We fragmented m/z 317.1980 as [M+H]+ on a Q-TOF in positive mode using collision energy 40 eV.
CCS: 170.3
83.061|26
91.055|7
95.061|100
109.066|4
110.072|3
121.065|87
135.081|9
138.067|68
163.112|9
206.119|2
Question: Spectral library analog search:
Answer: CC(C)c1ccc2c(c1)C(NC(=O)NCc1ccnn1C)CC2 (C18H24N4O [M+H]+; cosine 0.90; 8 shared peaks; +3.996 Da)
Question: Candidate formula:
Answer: C17H24N4O2
Question: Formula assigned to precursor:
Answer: C17H25N4O2+
Question: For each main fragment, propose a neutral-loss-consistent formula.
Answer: 138.067 C6H8N3O+; 95.061 C5H7N2+; 83.061 C4H7N2+
Question: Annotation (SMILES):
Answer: c1(C(C)(C)CNC(=O)NCc2ccnn2C)cccc(OC)c1
